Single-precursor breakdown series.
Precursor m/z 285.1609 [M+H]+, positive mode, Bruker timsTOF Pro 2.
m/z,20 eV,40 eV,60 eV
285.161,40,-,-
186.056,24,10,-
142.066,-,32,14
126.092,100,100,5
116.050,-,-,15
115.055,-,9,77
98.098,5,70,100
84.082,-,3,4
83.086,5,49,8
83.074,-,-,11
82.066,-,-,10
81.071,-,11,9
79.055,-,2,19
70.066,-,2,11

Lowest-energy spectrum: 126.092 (C7H12NO+) on top. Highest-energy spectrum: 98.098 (C6H12N+) on top.
1. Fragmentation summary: 186.056 C11H8NO2+, 142.066 C10H8N+, 126.092 C7H12NO+, 116.050 C8H6N+, 98.098 C6H12N+, 83.086 C6H11+, 83.074 C5H9N+, 82.066 C5H8N+
2. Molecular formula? C17H20N2O2
3. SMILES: Cc1ccc2cccc(OC(=O)N3CCCCCC3)c2n1
4. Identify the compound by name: 2-methylquinolin-8-yl azepane-1-carboxylate
